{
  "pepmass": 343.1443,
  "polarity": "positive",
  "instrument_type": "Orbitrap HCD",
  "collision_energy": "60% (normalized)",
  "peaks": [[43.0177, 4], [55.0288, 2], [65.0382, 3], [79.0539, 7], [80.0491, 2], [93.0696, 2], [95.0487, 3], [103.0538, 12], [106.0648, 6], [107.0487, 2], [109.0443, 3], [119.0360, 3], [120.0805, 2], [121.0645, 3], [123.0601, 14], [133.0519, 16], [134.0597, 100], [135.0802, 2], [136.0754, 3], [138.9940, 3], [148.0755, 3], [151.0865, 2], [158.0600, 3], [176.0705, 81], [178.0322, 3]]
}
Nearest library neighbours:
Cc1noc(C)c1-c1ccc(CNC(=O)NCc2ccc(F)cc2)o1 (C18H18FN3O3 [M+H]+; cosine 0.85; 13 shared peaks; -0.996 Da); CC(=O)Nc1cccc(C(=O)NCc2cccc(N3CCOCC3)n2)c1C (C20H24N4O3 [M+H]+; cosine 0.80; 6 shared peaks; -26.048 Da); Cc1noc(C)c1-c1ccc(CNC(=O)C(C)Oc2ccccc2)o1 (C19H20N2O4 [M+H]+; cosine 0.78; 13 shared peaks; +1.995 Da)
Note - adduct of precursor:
[M+H]+
Chemical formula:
C19H19FN2O3
Fragmentation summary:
176.0705 C10H10NO2+; 134.0597 C8H8NO+; 133.0519 C8H7NO+; 123.0601 C8H8F+; 103.0538 C8H7+
Which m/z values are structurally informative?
109.0443 = fluorobenzyl
Can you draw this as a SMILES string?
Cc1noc(C)c1-c1ccc(CNC(=O)CCc2ccccc2F)o1
